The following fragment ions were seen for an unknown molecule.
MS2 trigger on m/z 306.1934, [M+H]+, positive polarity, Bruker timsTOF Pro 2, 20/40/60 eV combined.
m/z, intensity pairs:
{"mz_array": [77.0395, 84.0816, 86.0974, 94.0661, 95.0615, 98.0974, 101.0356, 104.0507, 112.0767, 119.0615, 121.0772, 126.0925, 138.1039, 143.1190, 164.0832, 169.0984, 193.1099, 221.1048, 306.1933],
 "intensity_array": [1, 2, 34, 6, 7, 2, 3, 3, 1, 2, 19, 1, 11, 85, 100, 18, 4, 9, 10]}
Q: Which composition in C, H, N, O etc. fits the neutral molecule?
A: C15H23N5O2
Q: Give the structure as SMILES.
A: O=C(NCC(=O)N1CCCCC1)NC1CCc2[nH]cnc2C1
